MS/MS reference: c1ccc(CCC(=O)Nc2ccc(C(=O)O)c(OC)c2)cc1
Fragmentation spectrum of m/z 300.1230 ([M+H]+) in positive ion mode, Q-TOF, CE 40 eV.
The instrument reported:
major	150.0558 [C8H8NO2+]
moderate	105.0708 [C8H9+]; 107.0381 [C6H5NO+]
minor	135.0323 [C7H5NO2+]; 120.0454 [C7H6NO+]; 92.0503 [C6H6N+]; 151.0396 [C8H7O3+]; 94.0665 [C6H8N+]; 91.0554 [C7H7+]
